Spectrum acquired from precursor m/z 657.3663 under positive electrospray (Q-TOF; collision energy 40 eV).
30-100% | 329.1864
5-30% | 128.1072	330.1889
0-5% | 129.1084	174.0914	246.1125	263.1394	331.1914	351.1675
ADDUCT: [2M+H]+
FORMULA: C19H24N2O3
NAME: 1-[4-(2-{octahydrocyclopenta[b][1,4]oxazin-4-yl}-2-oxoethyl)phenyl]pyrrolidin-2-one
SMILES: O=C1CCCN1c1ccc(CC(=O)N2CCOC3CCCC32)cc1
